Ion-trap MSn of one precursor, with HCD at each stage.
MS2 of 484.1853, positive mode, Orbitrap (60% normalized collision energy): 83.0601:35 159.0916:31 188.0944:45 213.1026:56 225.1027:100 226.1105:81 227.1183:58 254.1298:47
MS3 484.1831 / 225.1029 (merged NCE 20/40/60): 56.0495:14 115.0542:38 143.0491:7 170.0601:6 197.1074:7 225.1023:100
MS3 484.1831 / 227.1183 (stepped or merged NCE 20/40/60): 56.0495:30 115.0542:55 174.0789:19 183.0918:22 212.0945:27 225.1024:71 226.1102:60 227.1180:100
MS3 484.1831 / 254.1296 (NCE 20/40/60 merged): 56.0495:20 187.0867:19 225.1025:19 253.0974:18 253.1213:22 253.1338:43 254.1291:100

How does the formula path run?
C26H25F3N3O3+, minus C12H10F3NO2 gives C14H15N2O+
- What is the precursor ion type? [M+H]+
- What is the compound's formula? C26H24F3N3O3
- Structural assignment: COc1cc(C=C2CCC3COCC(c4cc(F)c(F)c(F)c4)N3C2=O)ccc1-n1cnc(C)c1
- Give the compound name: gamma-Secretase Modulators
